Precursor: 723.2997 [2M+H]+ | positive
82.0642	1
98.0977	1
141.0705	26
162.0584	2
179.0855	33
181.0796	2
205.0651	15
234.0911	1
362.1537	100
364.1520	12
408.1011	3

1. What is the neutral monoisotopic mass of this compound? 361.1460
2. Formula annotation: C18H23N3O3S
3. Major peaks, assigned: 141.0705 C11H9+
4. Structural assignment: NS(=O)(=O)CC1CCN(C(=O)NCc2ccc3ccccc3c2)CC1
5. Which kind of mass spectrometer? Bruker timsTOF Pro 2
6. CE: stepped 20/40/60 eV
7. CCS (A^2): 256.1
